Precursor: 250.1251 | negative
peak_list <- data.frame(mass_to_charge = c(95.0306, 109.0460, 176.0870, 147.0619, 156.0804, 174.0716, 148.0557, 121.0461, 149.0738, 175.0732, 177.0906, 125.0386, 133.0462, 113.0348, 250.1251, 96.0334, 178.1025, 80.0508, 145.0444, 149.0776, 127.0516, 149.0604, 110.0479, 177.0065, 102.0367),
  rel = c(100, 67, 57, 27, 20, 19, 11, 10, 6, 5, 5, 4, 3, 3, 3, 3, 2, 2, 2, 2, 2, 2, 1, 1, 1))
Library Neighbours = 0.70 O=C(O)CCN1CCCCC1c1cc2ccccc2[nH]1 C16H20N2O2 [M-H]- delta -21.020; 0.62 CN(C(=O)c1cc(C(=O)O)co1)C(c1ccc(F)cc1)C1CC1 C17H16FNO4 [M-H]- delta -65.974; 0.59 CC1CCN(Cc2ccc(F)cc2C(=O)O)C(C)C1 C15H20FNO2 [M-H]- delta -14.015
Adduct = [M-H]-
Formula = C14H18FNO2
Rdbe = 6
Smiles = C(=O)(O)CCN1CCC(Cc2ccc(F)cc2)C1
Name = 3-{3-[(4-fluorophenyl)methyl]pyrrolidin-1-yl}propanoic acid
Instrument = Bruker timsTOF Pro 2
Collision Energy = 40 eV
Ccs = 159.8
